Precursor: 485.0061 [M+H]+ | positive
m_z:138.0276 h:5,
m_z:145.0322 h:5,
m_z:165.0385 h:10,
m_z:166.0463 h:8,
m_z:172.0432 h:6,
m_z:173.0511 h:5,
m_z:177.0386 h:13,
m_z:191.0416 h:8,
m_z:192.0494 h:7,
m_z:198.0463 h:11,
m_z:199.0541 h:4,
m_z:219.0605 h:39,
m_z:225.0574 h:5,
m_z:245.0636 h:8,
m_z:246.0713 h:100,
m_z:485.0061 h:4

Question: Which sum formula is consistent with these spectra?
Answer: C19H12Cl2F2N4O3S
Question: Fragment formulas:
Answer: 245.0636 C12H7F2N4+, 225.0574 C12H6FN4+, 138.0276 C8H4F2+
Question: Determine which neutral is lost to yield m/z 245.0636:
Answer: C7H6Cl2O3S
Question: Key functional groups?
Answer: alcohol, aniline nitrogen, sulfonamide, benzene ring, pyrimidine, aryl fluoride, aryl chloride
Question: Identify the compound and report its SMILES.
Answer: Nc1ncc(C#Cc2c(F)ccc(NS(=O)(=O)c3cc(Cl)cc(CO)c3Cl)c2F)cn1
Question: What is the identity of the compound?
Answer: GCN2-IN-6
Question: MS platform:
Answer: Orbitrap ID-X, MSn scans merged into one pseudo-MS2
Question: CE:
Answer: merged NCE 20/40/45/60
